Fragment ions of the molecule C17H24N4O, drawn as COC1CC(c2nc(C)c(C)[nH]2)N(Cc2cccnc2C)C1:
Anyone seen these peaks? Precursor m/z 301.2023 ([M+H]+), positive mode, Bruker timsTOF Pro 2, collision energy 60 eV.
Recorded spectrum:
77.0394 18 <C6H5+>
78.0367 5
79.0552 23
97.0769 20 <C5H9N2+>
106.0660 100 <C7H8N+>
109.0765 4 <C6H9N2+>
135.0920 3 <C8H11N2+>
147.0926 7 <C9H11N2+>
